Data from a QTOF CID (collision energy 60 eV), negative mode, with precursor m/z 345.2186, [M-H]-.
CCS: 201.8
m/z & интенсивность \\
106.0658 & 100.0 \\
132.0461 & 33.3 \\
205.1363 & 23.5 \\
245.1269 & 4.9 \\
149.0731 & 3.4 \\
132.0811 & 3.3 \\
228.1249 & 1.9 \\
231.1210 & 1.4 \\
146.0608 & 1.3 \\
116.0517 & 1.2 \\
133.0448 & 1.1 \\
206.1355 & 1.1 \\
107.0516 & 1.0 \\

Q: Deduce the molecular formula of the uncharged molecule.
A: C20H30N2O3
Q: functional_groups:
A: amide, benzene ring
Q: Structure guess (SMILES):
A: CCC(C)NC(=O)c1ccc(NC(=O)CCC2CCCCO2)c(C)c1
